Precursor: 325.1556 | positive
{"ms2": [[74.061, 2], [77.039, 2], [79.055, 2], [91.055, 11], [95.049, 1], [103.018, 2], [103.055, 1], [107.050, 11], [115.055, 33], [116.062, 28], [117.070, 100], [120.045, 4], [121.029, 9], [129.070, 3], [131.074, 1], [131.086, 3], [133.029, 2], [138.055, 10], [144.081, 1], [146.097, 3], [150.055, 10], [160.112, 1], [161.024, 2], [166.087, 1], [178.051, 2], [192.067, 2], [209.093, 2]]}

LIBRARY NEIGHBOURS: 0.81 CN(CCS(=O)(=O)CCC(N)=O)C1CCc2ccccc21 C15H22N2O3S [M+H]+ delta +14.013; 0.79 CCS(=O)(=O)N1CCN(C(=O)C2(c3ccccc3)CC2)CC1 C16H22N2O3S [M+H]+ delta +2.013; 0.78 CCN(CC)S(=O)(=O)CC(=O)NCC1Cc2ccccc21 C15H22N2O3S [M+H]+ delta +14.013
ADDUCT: [M+H]+
CANDIDATE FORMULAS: C19H20N2O3 (+2.9 ppm), C11H21F5N2O3 (+3.4 ppm), C15H26ClFO4 (-6.3 ppm), C19H23ClF2 (+8.3 ppm), C9H21ClF4N6 (+9.5 ppm); 42 CHNOPSFCl formulas within 10 ppm
FORMULA: C19H20N2O3
FRAGMENTS: 117.070 C9H9+; 116.062 C9H8+; 115.055 C9H7+; 107.050 C7H7O+; 91.055 C7H7+
DIAGNOSTIC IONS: 91.055 = benzyl/tropylium
GROUPS: amide, benzene ring
SMILES: N(C)(C(=O)COc1ccc(C(N)=O)cc1)C1Cc2ccccc2C1
INSTRUMENT: Bruker timsTOF Pro 2
COLLISION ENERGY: 40 eV
CCS: 187.4
